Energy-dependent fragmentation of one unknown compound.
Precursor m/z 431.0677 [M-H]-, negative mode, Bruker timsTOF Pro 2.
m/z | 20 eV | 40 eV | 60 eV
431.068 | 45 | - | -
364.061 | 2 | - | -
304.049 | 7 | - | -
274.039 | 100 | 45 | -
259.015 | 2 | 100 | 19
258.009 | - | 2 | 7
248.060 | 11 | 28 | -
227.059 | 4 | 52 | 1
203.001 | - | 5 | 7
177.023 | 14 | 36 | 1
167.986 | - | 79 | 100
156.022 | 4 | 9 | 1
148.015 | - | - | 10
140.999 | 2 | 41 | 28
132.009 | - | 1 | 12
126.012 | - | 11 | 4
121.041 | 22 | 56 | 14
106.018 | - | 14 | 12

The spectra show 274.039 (C13H9ClN3O2-) as the strongest signal at low energy, with 167.986 (C7H3ClNO2-) taking its place at high energy.
{"fragments": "274.039 C13H9ClN3O2-, 248.060 C12H11ClN3O-, 227.059 C10H12ClN2O2-, 177.023 C9H6ClN2-, 167.986 C7H3ClNO2-, 132.009 C7H2NO2-, 126.012 C6H5ClN-, 121.041 C6H5N2O-", "formula": "C20H18Cl2N4O3", "smiles": "COc1ccc(Cl)cc1NC(=O)CN(C)C(=O)c1cnn(-c2cccc(Cl)c2)c1", "name": "N-(5-chloro-2-methoxyphenyl)-2-{1-[1-(3-chlorophenyl)-1H-pyrazol-4-yl]-N-methylformamido}acetamide"}
